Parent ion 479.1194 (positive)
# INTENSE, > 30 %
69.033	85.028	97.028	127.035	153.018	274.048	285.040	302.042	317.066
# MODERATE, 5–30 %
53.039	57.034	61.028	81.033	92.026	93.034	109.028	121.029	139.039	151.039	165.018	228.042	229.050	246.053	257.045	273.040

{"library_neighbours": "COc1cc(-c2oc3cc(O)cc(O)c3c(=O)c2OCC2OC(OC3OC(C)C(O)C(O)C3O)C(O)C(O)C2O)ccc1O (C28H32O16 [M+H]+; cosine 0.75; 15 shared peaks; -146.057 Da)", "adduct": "[M+H]+", "candidate_formulas": "C19H29Cl2N4O2PS (-1.0 ppm), C23H24ClFN2O4S (-1.7 ppm), C22H22O12 (+2.1 ppm), C16H24ClFN8O2S2 (-3.1 ppm), C17H19F4N6O4P (-4.2 ppm); 216 CHNOPSFCl formulas within 5 ppm", "formula": "C22H22O12", "class": "Flavonoids / Flavonoid glycosides", "np_class": "Shikimates and Phenylpropanoids; Flavonoids", "smiles": "COc1cc(-c2oc3cc(O)cc(O)c3c(=O)c2OC2OC(CO)C(O)C(O)C2O)ccc1O", "name": "isorhamnetin-3-O-glucoside", "reported_from": "Ginkgo biloba, Brassica rapa, Anthyllis onobrychoides and others", "instrument": "Orbitrap ID-X", "collision_energy": "NCE 60"}
